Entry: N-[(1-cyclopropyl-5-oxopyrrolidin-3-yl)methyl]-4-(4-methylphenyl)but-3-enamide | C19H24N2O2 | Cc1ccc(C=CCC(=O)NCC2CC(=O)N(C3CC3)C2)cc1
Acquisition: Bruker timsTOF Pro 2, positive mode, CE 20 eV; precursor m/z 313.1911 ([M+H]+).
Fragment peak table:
<72.0810, 31> <C4H10N+>
<131.0856, 24> <C10H11+>
<138.0916, 57> <C8H12NO+>
<155.1181, 100> <C8H15N2O+>
<188.1073, 12> <C12H14NO+>
<295.1812, 17> <C19H23N2O+>
<313.1917, 60> <C19H25N2O2+>
CCS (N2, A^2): 175.7
